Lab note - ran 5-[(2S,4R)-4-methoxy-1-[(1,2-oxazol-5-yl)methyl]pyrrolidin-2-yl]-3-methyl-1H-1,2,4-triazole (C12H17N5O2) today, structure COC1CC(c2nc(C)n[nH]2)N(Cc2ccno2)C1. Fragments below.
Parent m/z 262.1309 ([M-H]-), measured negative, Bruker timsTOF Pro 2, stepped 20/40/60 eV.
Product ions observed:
84.046|149; 107.037|88;
108.046|77; 108.057|568;
122.072|48; 132.056|177;
134.072|179; 136.051|216;
146.060|138; 147.068|99;
149.083|252; 159.068|372;
161.084|411; 176.083|89;
181.110|999; 193.109|555;
203.094|759; 220.096|75;
235.120|274; 262.131|596
